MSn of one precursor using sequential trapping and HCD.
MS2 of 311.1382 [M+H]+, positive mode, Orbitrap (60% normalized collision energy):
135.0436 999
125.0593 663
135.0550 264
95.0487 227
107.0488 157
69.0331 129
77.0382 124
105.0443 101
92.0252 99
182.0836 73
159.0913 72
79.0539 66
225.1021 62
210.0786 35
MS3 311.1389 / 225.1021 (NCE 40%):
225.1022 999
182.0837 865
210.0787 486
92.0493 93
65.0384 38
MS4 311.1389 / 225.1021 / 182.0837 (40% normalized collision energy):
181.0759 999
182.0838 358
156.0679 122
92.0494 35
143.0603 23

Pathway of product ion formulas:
C18H19N2O3+, minus C4H6O2 gives C14H13N2O+, minus C2H3O gives C12H10N2+
Question: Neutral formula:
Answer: C18H18N2O3
Question: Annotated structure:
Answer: O=C(c1cccc(OC)c1)N1c2ccccc2NC(=O)CC1C
Question: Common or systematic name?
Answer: 5-(3-methoxybenzoyl)-4-methyl-1,3,4,5-tetrahydro-2H-1,5-benzodiazepin-2-one
